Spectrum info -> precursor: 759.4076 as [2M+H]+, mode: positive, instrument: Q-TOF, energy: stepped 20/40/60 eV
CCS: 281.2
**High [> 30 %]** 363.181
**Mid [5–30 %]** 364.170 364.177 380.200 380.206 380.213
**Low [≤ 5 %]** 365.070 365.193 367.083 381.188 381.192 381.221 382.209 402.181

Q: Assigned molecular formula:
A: C21H25N5O2
Q: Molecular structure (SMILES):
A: CCc1cccc(C)c1NC(=O)CCc1c(C)nc2c(C(N)=O)cnn2c1C
